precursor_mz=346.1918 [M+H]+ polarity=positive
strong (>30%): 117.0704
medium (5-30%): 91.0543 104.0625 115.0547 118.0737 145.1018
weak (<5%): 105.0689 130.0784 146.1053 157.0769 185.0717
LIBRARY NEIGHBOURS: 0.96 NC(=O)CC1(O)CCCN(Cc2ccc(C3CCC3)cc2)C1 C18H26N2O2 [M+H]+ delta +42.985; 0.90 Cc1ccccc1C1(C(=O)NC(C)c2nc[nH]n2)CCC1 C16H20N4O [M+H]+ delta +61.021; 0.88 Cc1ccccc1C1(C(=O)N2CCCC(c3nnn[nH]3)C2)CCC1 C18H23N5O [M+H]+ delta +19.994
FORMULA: C22H23N3O
FRAGMENTS: 145.1018 C11H13+; 117.0704 C9H9+; 91.0543 C7H7+
DIAGNOSTIC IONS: 91.0543 = benzyl/tropylium
SMILES: O=C(Cc1ccc(-n2cccn2)cc1)NCc1ccc(C2CCC2)cc1
INSTRUMENT: Bruker timsTOF Pro 2
COLLISION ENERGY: 40 eV
CCS: 197.7
